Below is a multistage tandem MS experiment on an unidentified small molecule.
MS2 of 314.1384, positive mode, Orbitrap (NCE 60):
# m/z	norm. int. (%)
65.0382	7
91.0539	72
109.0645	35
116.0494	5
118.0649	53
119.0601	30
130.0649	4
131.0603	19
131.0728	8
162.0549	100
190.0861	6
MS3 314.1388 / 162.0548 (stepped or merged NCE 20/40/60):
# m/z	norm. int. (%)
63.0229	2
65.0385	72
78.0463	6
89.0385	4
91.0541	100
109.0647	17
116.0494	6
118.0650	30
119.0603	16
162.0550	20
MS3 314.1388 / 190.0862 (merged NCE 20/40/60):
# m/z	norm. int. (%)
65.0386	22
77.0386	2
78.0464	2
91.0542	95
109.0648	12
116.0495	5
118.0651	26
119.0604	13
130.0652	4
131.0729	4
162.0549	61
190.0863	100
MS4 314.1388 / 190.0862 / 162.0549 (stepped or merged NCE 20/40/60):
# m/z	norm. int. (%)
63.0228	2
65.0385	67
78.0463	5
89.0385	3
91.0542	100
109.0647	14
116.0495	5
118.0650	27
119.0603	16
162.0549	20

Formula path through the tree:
C18H20NO4+, minus C9H12O2 gives C9H8NO2+
C18H20NO4+, minus C7H8O2 gives C11H12NO2+, minus C2H4 gives C9H8NO2+
adduct: [M+H]+
formula: C18H19NO4
smiles: COc1ccccc1OCCCn1c(=O)oc2ccc(C)cc21
